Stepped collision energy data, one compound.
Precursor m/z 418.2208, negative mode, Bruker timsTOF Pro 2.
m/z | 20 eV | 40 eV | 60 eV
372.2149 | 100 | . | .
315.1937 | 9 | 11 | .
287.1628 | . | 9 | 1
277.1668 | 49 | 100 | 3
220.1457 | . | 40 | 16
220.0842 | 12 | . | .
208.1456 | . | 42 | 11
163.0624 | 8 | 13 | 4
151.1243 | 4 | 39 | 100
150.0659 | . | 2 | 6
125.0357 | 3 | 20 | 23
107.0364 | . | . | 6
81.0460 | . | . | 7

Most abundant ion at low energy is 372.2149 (C18H26N7O2-); at high energy it is 151.1243 (C9H15N2-).
1. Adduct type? [M+HCOO]-
2. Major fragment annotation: 372.2149 C18H26N7O2-, 315.1937 C16H23N6O-, 277.1668 C14H21N4O2-, 220.1457 C12H18N3O-, 220.0842 C9H10N5O2-, 208.1456 C11H18N3O-, 163.0624 C7H7N4O-, 151.1243 C9H15N2-
3. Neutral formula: C18H27N7O2
4. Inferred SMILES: CCC(CC)n1nc(C(=O)N2Cc3nnc(C)n3CC2C(=O)NC)cc1C
